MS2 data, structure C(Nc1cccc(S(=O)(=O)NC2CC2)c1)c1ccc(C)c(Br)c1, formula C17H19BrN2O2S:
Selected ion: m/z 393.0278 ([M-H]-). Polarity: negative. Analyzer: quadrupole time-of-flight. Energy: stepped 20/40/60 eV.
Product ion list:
INTENSE (>30%): [393.0285 [C17H18BrN2O2S-],211.0551,78.9200 [Br-]]
MODERATE (5-30%): [337.9891,156.0118 [C6H6NO2S-],155.0037 [C6H5NO2S-],108.0462,91.0431 [C6H5N-]]
Ion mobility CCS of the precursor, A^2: 191.2
